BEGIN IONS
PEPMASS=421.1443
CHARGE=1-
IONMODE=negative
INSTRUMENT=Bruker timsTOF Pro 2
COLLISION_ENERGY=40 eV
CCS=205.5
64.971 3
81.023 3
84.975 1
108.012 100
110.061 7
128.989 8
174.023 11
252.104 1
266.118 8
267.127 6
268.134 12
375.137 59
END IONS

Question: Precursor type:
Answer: [M+HCOO]-
Question: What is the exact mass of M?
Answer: 376.1457
Question: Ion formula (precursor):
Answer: C20H25N2O6S-
Question: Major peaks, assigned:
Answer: 375.137 C19H23N2O4S-, 268.134 C17H18NO2-, 108.012 C2H6NO2S-
Question: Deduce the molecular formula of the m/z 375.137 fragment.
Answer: C19H23N2O4S-
Question: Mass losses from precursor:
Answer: CH2O2 (formic acid from the adduct) to 375.137
Question: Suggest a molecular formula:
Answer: C19H24N2O4S
Question: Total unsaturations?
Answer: 9
Question: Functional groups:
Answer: amide, sulfonamide, benzene ring, furan
Question: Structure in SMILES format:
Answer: c12ccc(C(C)NC(=O)c3coc(S(=O)(=O)N(C)C)c3)cc1CCCC2
